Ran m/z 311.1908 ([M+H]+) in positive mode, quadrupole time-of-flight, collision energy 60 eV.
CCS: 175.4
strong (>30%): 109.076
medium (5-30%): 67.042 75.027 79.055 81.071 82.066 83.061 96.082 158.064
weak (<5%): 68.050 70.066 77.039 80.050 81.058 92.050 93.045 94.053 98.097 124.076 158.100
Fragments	158.064 C7H12NOS+; 109.076 C6H9N2+; 83.061 C4H7N2+; 82.066 C5H8N+; 81.071 C6H9+; 79.055 C6H7+; 75.027 C3H7S+; 67.042 C4H5N+
Formula	C15H26N4OS
Groups	urea; thioether; pyrazole
Smiles	CCSC1CCCCN(C(=O)NC(C)c2cnn(C)c2)C1
Name	3-(ethylsulfanyl)-N-[1-(1-methyl-1H-pyrazol-4-yl)ethyl]azepane-1-carboxamide
